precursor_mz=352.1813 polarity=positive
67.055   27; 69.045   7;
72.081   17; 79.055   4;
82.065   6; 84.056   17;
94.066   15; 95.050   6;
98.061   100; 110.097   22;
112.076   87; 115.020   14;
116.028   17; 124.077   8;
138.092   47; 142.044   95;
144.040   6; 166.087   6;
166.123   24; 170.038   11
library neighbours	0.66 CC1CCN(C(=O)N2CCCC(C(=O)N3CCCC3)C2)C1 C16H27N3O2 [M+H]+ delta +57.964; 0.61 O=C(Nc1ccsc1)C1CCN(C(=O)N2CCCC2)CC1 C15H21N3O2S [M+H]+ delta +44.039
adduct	[M+H]+
neutral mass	351.1729
candidate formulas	C16H25N5O2S (+3.2 ppm), C12H25N5O7 (-3.9 ppm), C15H24F3N3O3 (-8.4 ppm); 40 CHNOPSFCl formulas within 10 ppm
formula	C16H25N5O2S
name	2-[(4-methyl-4H-1,2,4-triazol-3-yl)sulfanyl]-N-[(1S,3R)-3-(pyrrolidine-1-carbonyl)cyclopentyl]propanamide
smiles	C1CC(NC(=O)C(C)Sc2nncn2C)CC1C(=O)N1CCCC1
instrument	Bruker timsTOF Pro 2
collision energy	60 eV
ccs	188.2
